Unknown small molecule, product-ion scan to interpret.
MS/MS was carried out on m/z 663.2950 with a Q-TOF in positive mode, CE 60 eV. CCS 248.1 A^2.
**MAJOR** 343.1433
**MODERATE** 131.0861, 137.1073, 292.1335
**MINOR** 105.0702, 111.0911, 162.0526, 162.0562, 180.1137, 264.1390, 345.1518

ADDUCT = [2M+Na]+
NEUTRAL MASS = 320.1525
PRECURSOR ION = C40H40N4NaO4+
FRAGMENTS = 292.1335 C19H18NO2+; 131.0861 C10H11+; 105.0702 C8H9+
FORMULA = C20H20N2O2
RDBE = 12
GROUPS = amide; lactam; benzene ring
SMILES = O=C1NCC(C(=O)N2CCCc3ccccc3C2)c2ccccc21
NAME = 4-(2,3,4,5-tetrahydro-1H-2-benzazepine-2-carbonyl)-1,2,3,4-tetrahydroisoquinolin-1-one
